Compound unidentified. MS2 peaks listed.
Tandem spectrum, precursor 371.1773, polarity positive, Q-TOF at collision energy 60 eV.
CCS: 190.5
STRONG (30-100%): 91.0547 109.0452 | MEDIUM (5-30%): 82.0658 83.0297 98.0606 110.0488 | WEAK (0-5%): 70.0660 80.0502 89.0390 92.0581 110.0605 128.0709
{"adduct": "[M+H]+", "neutral_mass": "370.1693", "formula": "C21H23FN2O3", "groups": "carboxylic acid, amide, secondary amine, benzene ring, piperidine, aryl fluoride", "smiles": "O=C(O)C1CCC(C(=O)N(Cc2ccccc2)Cc2ccc(F)cc2)CN1"}
